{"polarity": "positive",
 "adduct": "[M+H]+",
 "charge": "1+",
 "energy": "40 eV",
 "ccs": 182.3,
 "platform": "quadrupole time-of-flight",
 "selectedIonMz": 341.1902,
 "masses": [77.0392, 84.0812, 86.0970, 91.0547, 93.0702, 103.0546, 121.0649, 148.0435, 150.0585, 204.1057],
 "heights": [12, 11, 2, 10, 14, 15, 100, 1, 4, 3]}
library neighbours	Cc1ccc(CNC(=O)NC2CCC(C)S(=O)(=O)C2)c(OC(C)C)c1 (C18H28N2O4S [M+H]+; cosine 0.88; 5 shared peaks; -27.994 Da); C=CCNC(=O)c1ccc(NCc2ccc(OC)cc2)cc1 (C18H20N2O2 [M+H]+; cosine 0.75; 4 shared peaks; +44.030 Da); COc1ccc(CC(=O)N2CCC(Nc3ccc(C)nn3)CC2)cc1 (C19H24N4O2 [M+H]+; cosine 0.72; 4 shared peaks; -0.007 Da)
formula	C17H28N2O3S
diagnostic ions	91.0547 = benzyl/tropylium; 84.0812 = tetrahydropyridinium (piperidine type); 77.0392 = phenyl
groups	phenol, secondary amine, sulfonamide, benzene ring, piperidine
smiles	CC(C)CS(=O)(=O)N1CCC(NC(C)c2cccc(O)c2)CC1
